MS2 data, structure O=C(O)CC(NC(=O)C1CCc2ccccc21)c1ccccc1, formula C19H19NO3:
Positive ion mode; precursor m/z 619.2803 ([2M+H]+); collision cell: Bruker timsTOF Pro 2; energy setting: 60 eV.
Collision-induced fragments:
**strong, above 30% of base peak** 106.066 117.071 149.061 162.091
**medium, 5-30%** 91.055 131.048 145.067 148.074 163.110 166.087 179.085 250.124
